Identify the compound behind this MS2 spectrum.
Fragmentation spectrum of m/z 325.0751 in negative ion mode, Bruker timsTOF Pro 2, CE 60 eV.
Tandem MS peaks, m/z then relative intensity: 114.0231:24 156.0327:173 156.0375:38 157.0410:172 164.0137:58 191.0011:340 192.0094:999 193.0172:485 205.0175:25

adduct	[M-H]-
formula	C18H15ClN2O2
smiles	O=c1[nH]c(CCc2ccc3c(c2)CCO3)nc2ccc(Cl)cc12
